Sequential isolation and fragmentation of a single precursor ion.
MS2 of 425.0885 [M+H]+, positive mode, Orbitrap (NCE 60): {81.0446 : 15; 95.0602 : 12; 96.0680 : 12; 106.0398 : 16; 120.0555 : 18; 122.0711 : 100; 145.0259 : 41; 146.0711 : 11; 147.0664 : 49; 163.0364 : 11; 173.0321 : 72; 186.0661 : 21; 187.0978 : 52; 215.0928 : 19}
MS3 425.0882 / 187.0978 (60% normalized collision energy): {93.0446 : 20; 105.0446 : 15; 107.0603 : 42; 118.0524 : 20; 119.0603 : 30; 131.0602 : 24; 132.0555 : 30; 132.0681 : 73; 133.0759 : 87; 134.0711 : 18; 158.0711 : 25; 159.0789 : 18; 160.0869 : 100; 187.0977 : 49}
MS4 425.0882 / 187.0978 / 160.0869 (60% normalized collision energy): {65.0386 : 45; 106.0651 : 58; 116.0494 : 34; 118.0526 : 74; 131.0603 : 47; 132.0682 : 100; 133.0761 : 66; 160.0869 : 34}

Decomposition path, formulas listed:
C18H16F3N4O3S+, minus C8H5F3O3S gives C10H11N4+, minus CHN gives C9H10N3+
Formula: C18H15F3N4O3S
Smiles: O=S(=O)(NCCn1ccn2nc(-c3ccco3)cc12)c1ccc(C(F)(F)F)cc1
